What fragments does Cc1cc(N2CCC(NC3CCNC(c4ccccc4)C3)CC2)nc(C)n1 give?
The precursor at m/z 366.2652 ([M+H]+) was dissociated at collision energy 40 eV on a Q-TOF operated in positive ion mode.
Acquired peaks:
above 30% of base peak | 131.0860 [C10H11+],160.1128 [C11H14N+],136.0877 [C7H10N3+],190.1343 [C11H16N3+],150.1034 [C8H12N3+]
5-30% | 207.1603 [C11H19N4+],233.1766 [C13H21N4+],366.2644 [C22H32N5+],91.0545 [C7H7+],84.0813 [C5H10N+],162.1022 [C9H12N3+],109.0765 [C6H9N2+]
